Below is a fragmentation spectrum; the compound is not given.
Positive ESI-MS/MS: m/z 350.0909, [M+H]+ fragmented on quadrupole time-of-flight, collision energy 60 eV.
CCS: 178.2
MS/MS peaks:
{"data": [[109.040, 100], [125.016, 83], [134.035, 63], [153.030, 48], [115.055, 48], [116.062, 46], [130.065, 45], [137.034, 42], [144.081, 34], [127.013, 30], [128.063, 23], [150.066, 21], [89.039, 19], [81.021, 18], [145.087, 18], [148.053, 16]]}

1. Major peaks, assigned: 134.035 C6H4N3O+; 125.016 C7H6Cl+; 109.040 C5H5N2O+
2. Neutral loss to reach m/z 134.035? C10H13ClO3
3. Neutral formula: C16H16ClN3O4
4. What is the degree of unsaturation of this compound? 10
5. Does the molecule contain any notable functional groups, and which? carboxylic acid; amide; benzene ring; morpholine; pyrazole; aryl chloride
6. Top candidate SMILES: Cn1ncc(C(=O)O)c1C(=O)N1CCOC(c2ccc(Cl)cc2)C1
